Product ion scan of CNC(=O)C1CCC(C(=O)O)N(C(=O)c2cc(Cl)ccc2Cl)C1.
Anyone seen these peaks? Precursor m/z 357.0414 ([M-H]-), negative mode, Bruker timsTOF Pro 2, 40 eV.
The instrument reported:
mass:82.0656 rel:0.45; mass:110.0608 rel:0.16; mass:144.9629 rel:0.51; mass:179.0148 rel:0.62; mass:184.0757 rel:0.20; mass:191.0148 rel:0.09; mass:192.0223 rel:0.44; mass:202.0440 rel:0.11; mass:218.0399 rel:0.11; mass:219.0421 rel:0.09; mass:220.0516 rel:0.16; mass:277.0737 rel:1.00
